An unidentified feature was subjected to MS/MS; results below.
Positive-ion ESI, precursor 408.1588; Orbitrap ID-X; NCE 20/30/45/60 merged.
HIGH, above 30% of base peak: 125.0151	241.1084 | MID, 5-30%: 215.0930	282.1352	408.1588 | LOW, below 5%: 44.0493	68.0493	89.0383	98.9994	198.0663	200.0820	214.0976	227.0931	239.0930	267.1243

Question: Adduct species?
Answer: [M+H]+
Question: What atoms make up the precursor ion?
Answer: C22H23ClN5O+
Question: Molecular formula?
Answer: C22H22ClN5O
Question: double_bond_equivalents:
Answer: 14
Question: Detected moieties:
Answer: tertiary amine, aniline nitrogen, benzene ring, pyridine, piperazine, furan, pyrimidine
Question: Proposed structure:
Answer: Cc1cc(C)c2c(n1)oc1c(N3CCN(Cc4ccc(Cl)cc4)CC3)ncnc12
